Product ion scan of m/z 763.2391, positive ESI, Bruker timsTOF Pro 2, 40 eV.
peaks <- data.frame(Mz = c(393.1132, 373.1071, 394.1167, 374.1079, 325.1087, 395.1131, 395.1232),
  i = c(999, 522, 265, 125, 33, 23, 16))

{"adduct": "[2M+Na]+", "neutral_mass": "370.1241", "formula": "C19H16F2N4O2", "fragments": "393.1132 C19H16F2N4NaO2+, 373.1071 C19H15FN4NaO2+"}
